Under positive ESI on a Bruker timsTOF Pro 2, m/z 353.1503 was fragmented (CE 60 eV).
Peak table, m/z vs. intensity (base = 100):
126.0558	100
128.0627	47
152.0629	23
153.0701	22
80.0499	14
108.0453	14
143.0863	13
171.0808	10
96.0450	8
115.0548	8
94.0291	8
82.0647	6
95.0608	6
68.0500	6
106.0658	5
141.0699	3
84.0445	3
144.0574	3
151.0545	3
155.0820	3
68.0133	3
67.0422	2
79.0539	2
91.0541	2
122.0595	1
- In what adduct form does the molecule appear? [M+H]+
- Enter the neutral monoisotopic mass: 352.1423
- Any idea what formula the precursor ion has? C20H21N2O4+
- Major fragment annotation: 152.0629 C12H8+, 128.0627 C10H8+, 126.0558 C6H8NO2+
- Ion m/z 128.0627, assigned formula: C10H8+
- Seeing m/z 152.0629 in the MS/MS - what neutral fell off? C8H13N2O4
- Which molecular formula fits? C20H20N2O4
- Rings/DBs: 12
- Substructures: amide; alcohol; benzene ring
- Assigned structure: CC(Oc1cccc2ccccc12)C(=O)N1CC(c2cc(CO)on2)C1
